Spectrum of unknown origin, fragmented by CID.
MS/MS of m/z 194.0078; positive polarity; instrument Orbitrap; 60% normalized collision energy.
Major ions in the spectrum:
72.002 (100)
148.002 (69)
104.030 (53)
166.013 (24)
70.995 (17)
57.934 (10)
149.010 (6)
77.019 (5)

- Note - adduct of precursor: [M+H]+
- Precursor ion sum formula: C6H6F2NO2S+
- Fragment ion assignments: 166.013 C5H6F2NOS+, 149.010 C5H5F2NS+, 148.002 C5H4F2NS+
- Looking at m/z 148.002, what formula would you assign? C5H4F2NS+
- Which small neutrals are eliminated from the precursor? CO (carbon monoxide) to 166.013, CH2O2 (formic acid (or H2O + CO)) to 148.002
- Which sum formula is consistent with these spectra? C6H5F2NO2S
- What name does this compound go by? 2,2-difluoro-2-(4-methyl-1,3-thiazol-2-yl)acetic acid
- Canonical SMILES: Cc1csc(C(F)(F)C(=O)O)n1
